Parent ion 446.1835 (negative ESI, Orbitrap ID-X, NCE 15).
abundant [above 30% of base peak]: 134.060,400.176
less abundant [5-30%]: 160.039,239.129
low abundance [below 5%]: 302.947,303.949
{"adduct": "[M+HCOO]-", "formula": "C23H23N5O2", "smiles": "CC(=O)c1cccc(NC(=O)Nc2cccc(-c3ccc(N4CCCC4)nn3)c2)c1", "name": "3-(3-ACETYLPHENYL)-1-{3-[6-(PYRROLIDIN-1-YL)PYRIDAZIN-3-YL]PHENYL}UREA"}
